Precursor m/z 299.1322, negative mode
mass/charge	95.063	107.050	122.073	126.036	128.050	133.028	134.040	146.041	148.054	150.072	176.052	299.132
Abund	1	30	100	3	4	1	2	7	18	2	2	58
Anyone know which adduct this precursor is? [M-H]-. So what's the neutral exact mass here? 300.1386. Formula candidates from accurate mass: C8H19ClF2N8 (+1.8 ppm), C16H17FN4O (+2.8 ppm), C12H23ClF2N2O2 (-7.1 ppm); 32 CHNOPSFCl formulas within 10 ppm. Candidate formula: C16H17FN4O. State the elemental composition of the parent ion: C16H16FN4O-. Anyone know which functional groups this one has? urea, benzene ring, pyrimidine, aryl fluoride. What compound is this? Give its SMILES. CCc1ncc(NC(=O)N2CCc3ccc(F)cc3C2)cn1. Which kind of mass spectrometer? Bruker timsTOF Pro 2. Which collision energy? 20/40/60 eV combined. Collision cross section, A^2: 176.0.
